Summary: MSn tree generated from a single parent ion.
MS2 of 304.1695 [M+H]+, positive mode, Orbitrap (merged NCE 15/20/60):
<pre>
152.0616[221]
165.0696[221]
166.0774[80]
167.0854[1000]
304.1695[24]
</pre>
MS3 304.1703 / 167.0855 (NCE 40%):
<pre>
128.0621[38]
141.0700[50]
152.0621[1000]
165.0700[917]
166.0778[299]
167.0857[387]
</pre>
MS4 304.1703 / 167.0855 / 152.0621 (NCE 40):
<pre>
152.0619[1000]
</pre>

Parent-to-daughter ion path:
C21H22NO+, minus C8H11NO gives C13H11+, minus CH3 gives C12H8+
- Determine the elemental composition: C21H21NO
- Proposed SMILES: COc1ccccc1CNC(c1ccccc1)c1ccccc1
